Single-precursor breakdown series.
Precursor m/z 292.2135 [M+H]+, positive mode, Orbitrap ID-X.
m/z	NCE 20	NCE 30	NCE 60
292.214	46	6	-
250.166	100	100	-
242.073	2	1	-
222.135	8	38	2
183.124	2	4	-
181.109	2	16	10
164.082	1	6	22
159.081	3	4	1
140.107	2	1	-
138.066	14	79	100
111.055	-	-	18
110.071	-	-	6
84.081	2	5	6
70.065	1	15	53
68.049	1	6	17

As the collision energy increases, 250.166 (C12H20N5O+) gives way to 138.066 (C6H8N3O+) as the dominant ion.
Formula: C15H25N5O
Smiles: C1CN(C2CCNC2)CCN1c1cc(OC(C)C)ncn1
